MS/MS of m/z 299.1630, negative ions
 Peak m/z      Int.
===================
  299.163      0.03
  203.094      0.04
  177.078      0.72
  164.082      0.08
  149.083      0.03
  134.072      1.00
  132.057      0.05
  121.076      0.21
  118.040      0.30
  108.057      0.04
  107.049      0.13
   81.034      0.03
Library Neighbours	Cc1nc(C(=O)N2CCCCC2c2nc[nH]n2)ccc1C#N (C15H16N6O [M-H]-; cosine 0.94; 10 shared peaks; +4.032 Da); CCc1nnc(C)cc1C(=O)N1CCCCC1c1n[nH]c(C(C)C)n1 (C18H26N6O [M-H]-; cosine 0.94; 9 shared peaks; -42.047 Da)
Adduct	[M-H]-
Formula	C15H20N6O
Fragments	177.078 C8H9N4O-; 134.072 C7H8N3-; 118.040 C6H4N3-
Smiles	O=C(c1cc(C)nnc1CC)N1CCCCC1c1nc[nH]n1
Instrument	Bruker timsTOF Pro 2
Collision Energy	40 eV
Ccs	171.2
